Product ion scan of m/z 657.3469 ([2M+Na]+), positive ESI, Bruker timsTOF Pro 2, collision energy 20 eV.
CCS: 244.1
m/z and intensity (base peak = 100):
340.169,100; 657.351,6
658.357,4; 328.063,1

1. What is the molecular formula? C19H24FNO2
